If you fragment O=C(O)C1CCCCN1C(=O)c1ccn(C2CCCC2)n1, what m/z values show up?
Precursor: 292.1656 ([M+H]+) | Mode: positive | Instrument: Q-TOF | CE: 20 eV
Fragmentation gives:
mz 292.167 intens 62; mz 274.156 intens 5; mz 246.161 intens 43; mz 163.087 intens 100; mz 95.025 intens 6; mz 84.081 intens 14
Ion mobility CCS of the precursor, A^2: 168.5
